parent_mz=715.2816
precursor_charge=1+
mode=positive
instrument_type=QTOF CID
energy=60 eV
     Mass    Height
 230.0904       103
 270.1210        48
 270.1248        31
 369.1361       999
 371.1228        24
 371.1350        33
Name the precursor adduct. [2M+Na]+
What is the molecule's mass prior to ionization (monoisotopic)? 346.1463
What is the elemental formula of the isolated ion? C34H44N8NaO4S2+
Fragmentation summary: 270.1210 C13H17N3NaO2+, 230.0904 C10H13N3NaO2+
Label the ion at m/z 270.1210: C13H17N3NaO2+
What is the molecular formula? C17H22N4O2S
What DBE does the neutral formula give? 9
Annotated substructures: amide, pyridine, morpholine, thiazole
Give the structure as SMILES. Cc1cnc(C(C)(C)NC(=O)c2cc(N3CCOCC3)ccn2)s1
